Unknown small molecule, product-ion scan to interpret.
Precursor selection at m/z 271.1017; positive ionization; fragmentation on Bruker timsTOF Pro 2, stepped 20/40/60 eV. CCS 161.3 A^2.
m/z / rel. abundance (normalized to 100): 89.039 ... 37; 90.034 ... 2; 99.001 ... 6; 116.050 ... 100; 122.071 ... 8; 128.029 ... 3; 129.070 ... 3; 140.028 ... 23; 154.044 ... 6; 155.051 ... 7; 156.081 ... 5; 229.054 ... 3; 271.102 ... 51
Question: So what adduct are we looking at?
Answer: [M+H]+
Question: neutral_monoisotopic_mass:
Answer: 270.0939
Question: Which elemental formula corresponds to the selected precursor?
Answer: C14H15N4S+
Question: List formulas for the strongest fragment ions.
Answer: 229.054 C11H9N4S+, 155.051 C6H9N3S+, 154.044 C6H8N3S+, 140.028 C5H6N3S+, 122.071 C6H8N3+, 116.050 C8H6N+, 99.001 C3H3N2S+, 89.039 C7H5+
Question: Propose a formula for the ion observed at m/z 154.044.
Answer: C6H8N3S+
Question: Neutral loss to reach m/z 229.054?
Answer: C3H6
Question: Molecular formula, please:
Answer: C14H14N4S
Question: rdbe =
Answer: 10
Question: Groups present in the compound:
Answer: nitrile, thioether, benzene ring
Question: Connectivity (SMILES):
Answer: C=CCn1c(C)nnc1SCc1cccc(C#N)c1
